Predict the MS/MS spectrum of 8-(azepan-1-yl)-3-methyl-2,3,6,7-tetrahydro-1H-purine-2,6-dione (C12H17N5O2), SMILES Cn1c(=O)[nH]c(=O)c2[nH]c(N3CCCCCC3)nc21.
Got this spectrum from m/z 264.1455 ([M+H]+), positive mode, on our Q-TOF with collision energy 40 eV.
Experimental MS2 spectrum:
80.049 0.04
83.085 0.04
98.095 0.08
122.033 0.06
124.039 0.06
125.107 1.00
127.124 0.04
137.050 0.04
137.107 0.06
151.062 0.05
152.119 0.10
153.039 0.05
163.061 0.05
182.069 0.06
192.115 0.18
193.145 0.66
194.067 0.06
206.117 0.47
221.139 0.51
264.146 0.22
CCS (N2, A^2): 163.8
